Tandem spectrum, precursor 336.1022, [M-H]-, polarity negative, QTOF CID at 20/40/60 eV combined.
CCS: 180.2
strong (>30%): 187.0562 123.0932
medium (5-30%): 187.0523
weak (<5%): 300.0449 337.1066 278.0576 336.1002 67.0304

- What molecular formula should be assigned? C15H19N3O4S
- SMILES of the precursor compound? CC(C)Cn1cnc(S(=O)(=O)Nc2ccc(CC(=O)O)cc2)c1
- Putative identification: 2-{4-[1-(2-methylpropyl)-1H-imidazole-4-sulfonamido]phenyl}acetic acid
